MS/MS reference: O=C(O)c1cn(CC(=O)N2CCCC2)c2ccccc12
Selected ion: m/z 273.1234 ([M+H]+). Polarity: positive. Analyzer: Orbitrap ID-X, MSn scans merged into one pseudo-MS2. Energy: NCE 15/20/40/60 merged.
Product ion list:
# m/z,I,Annotation
51.0229,0.039,C4H3+
77.0385,0.179,C6H5+
84.0807,0.041,C5H10N+
95.0490,0.204,C6H7O+
97.0075,0.062,C8H+
103.0541,0.187,
105.0446,0.033,
130.0650,1.000,C9H8N+
132.0806,0.099,C9H10N+
229.1337,0.446,C14H17N2O+
255.1127,0.057,C15H15N2O2+
